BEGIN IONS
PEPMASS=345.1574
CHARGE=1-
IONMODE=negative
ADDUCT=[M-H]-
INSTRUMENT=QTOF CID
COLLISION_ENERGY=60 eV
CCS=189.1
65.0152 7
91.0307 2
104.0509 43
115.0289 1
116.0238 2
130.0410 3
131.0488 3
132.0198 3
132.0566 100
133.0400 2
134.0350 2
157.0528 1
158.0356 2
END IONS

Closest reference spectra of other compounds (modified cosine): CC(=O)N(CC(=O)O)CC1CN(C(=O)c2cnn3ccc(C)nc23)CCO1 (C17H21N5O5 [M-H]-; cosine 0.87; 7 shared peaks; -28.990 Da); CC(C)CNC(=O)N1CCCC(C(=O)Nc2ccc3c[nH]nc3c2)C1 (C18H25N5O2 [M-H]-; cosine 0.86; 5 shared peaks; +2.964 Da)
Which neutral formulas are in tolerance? C12H25F3N4O2S (-1.0 ppm), C16H30Cl2F2O (+1.4 ppm), C17H22N4O4 (+1.7 ppm), C13H29F2N2O2PS (-2.5 ppm), C16H26O8 (+5.5 ppm); 53 CHNOPSFCl formulas within 10 ppm
What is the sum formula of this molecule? C17H22N4O4
What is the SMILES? CCOC1CC(NC(=O)c2cnn3ccc(C)nc23)(C(=O)O)C1(C)C
